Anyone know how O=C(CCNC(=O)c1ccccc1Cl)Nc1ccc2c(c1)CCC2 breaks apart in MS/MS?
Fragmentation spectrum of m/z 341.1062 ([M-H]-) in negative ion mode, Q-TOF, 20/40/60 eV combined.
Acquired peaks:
# Strong
186.092 [C12H12NO-], 341.106 [C19H18ClN2O2-]
# Medium
130.065 [C9H8N-], 132.083 [C9H10N-]
